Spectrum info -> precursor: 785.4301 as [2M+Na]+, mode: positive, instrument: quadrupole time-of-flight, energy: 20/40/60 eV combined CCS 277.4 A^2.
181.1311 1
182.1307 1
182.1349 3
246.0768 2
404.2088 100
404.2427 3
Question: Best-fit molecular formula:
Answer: C18H31N5O2S
Question: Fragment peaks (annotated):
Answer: 404.2088 C18H31N5NaO2S+
Question: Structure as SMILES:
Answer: CC(O)CN1CCN(C(=O)NCCc2csc(N3CCCC3)n2)CC1C
